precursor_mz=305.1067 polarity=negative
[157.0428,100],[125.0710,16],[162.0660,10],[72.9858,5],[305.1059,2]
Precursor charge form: [M-H]-. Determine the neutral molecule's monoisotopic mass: 306.1150. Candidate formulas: C14H18N4O2S (-3.5 ppm), C14H24ClO3P (-3.9 ppm), C10H20F2O8 (+4.4 ppm); 21 CHNOPSFCl formulas within 5 ppm. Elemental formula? C14H18N4O2S. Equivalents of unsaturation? 8. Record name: N-(3-cyano-4,6-dimethyl-2-oxo-1(2H)-pyridinyl)-N'-(3-methylbutanoyl)thiourea. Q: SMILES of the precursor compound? Cc1cc(C)n(NC(=S)NC(=O)CC(C)C)c(=O)c1C#N. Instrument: Orbitrap ID-X. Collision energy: 15% (normalized).
